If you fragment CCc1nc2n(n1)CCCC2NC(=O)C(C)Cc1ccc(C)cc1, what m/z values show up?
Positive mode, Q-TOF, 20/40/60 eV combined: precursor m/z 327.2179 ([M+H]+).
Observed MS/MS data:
+++ above 30% of base peak: 327.219 [C19H27N4O+]; 150.103 [C8H12N3+]; 105.071 [C8H9+]. ++ 5-30%: 167.130 [C8H15N4+]; 133.102 [C10H13+]. + below 5%: 103.055 [C8H7+]; 79.055 [C6H7+]; 77.039 [C6H5+].
